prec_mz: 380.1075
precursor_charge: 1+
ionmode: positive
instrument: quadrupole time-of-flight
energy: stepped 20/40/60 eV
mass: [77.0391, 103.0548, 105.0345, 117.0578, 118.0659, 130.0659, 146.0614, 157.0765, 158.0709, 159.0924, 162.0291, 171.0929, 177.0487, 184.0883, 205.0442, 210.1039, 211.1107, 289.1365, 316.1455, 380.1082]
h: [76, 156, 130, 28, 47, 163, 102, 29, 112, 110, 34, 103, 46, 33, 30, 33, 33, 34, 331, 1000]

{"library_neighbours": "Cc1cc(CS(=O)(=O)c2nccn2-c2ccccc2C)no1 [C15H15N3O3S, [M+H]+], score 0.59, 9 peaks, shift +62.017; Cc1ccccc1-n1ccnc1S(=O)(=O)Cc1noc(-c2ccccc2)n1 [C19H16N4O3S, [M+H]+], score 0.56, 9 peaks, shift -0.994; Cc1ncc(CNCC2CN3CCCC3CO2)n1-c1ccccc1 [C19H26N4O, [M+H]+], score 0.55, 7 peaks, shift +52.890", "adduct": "[M+H]+", "formula": "C20H17N3O3S", "diagnostic_ions": "77.0391 = phenyl", "name": "3-({[1-(3-methylphenyl)-1H-imidazol-2-yl]sulfonyl}methyl)-5-phenyl-1,2-oxazole", "smiles": "Cc1cccc(-n2ccnc2S(=O)(=O)Cc2cc(-c3ccccc3)on2)c1"}
